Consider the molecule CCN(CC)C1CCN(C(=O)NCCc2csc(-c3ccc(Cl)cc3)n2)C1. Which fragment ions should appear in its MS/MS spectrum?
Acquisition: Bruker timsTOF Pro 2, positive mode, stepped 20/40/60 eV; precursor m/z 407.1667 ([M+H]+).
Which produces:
70.0654 (4%) [C4H8N+] 72.0809 (3%) [C4H10N+] 74.0965 (4%) [C4H12N+] 85.0108 (4%) 86.0965 (4%) [C5H12N+]
98.0969 (2%) [C6H12N+] 114.1282 (2%) [C7H16N+] 115.1235 (22%) [C6H15N2+] 126.1285 (3%) [C8H16N+] 141.1030 (9%) [C7H13N2O+]
143.1550 (100%) [C8H19N2+] 169.1346 (5%) [C9H17N2O+] 222.0145 (19%) [C11H9ClNS+] 265.0203 (21%) [C12H10ClN2OS+] 407.1674 (5%) [C20H28ClN4OS+]
CCS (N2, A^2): 191.7
